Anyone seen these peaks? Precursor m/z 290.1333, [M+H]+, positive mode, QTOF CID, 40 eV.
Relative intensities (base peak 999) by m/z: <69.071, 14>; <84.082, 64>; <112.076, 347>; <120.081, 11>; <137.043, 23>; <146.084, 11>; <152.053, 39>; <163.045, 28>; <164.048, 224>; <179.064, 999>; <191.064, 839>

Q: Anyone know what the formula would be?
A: C15H19N3OS
Q: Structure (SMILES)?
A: Cc1ccc2sc(NCC3CCCNC3=O)nc2c1C
